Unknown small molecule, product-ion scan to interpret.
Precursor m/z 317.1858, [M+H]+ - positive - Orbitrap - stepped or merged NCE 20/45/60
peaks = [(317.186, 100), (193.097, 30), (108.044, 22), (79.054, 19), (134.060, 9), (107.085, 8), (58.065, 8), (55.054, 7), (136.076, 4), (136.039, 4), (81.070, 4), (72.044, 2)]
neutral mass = 316.1787
precursor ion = C18H25N2O3+
formula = C18H24N2O3
groups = amide, lactam, benzene ring
smiles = CN1CCOc2ccc(NC(=O)CCC3CCCC3)cc2C1=O
